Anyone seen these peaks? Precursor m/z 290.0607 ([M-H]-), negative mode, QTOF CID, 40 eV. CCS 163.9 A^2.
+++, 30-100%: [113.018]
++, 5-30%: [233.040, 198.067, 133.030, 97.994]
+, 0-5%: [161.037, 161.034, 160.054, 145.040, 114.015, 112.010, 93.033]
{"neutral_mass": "291.0678", "precursor_ion": "C13H12N3O3S-", "fragments": "233.040 C11H9N2O2S-; 133.030 C8H5O2-; 113.018 C4H5N2S-; 97.994 C3H2N2S-; 93.033 C6H5O-", "formula": "C13H13N3O3S", "rdbe": "9", "groups": "amide; benzene ring; thiazole", "smiles": "Cc1csc(NC(=O)c2ccccc2OCC(N)=O)n1"}
